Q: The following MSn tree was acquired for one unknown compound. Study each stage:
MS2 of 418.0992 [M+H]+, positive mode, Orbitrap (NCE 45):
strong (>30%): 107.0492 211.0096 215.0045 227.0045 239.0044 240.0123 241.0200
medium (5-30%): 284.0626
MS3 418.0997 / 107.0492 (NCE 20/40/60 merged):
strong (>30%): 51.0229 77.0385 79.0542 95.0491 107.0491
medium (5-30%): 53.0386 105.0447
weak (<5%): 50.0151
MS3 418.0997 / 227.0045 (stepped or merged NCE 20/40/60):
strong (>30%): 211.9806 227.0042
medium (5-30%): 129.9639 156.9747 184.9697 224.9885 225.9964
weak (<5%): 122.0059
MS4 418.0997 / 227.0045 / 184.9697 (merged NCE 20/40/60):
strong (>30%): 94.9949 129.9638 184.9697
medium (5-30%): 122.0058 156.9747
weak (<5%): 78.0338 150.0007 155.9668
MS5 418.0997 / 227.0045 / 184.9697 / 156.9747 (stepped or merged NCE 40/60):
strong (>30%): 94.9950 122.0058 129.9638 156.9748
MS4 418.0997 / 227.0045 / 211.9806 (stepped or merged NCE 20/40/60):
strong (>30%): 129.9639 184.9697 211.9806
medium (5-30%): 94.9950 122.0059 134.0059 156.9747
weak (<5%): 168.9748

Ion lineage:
C20H21ClN3O3S+, minus C13H14ClN3O2S gives C7H7O+
C20H21ClN3O3S+, minus C11H13NO2 gives C9H8ClN2OS+, minus C2H4N gives C7H4ClNOS+, minus CO gives C6H4ClNS+
C20H21ClN3O3S+, minus C11H13NO2 gives C9H8ClN2OS+, minus CH3 gives C8H5ClN2OS+
From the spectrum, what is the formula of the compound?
C20H20ClN3O3S
Molecular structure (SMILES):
COc1ccc(Cl)c2sc(N3CCN(C(=O)COc4ccccc4)CC3)nc12
